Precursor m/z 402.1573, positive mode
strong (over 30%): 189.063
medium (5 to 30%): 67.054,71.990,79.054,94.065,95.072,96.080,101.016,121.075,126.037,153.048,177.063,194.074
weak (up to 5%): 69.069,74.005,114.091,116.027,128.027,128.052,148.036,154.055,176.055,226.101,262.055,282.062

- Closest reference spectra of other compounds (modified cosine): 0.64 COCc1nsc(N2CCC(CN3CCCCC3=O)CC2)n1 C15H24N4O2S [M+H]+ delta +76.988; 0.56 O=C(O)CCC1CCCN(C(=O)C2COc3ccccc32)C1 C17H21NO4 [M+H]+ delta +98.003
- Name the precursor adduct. [M+H]+
- Give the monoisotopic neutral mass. 401.1497
- Suggest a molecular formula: C17H22F3N5OS
- Main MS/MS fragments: 194.074 C9H12N3S+; 189.063 C8H8F3N2+; 153.048 C7H9N2S+; 121.075 C7H9N2+; 96.080 C6H10N+; 94.065 C6H8N+; 79.054 C6H7+; 67.054 C5H7+
- Index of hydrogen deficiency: 8
- Groups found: methoxy, pyridine, piperidine, trifluoromethyl
- Compound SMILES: COCc1nsc(N2CCC(CN(C)c3cc(C(F)(F)F)ccn3)CC2)n1
- Instrument: Orbitrap ID-X
- Energy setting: NCE 60%
